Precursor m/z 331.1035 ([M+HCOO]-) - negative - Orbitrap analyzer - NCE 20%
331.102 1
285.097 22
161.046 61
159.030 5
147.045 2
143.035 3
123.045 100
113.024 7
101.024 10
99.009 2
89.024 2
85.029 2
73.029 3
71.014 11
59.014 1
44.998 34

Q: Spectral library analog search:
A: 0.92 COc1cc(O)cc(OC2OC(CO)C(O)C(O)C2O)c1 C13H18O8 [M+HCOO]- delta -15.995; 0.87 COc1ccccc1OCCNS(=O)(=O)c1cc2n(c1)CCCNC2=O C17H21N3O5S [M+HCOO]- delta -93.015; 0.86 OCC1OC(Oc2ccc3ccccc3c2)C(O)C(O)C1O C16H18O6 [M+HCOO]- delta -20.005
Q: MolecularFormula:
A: C13H18O7
Q: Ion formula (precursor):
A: C14H19O9-
Q: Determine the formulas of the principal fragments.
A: 161.046 C6H9O5-, 123.045 C7H7O2-, 44.998 CHO2-
Q: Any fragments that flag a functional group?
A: 113.024 = hexuronic-acid or hexose ring fragment
Q: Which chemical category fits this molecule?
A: Carbohydrates and carbohydrate conjugates
Q: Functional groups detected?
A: phenol; alcohol; glycoside; benzene ring
Q: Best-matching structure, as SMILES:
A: Cc1cc(O)cc(OC2OC(CO)C(O)C(O)C2O)c1
Q: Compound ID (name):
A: Orcinol glucoside
Q: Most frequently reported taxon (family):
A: Hypoxidaceae
